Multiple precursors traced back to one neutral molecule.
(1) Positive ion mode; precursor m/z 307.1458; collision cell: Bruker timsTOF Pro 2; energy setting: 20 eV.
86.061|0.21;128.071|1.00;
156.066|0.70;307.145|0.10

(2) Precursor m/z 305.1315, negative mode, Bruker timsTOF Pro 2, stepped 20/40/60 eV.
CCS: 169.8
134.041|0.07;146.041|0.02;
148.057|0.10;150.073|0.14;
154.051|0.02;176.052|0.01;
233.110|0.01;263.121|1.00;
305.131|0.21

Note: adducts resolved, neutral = 306.1385 from 307.1458 as [M+H]+; 306.1388 from 305.1315 as [M-H]-.
{"formula": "C16H19FN2O3", "fragments": "from the [M+H]+ precursor, 156.066 C7H10NO3+; 128.071 C6H10NO2+; 86.061 C4H8NO+", "smiles": "CC(=O)N1CCOCC1C(=O)Nc1ccc(C2CC2)c(F)c1"}
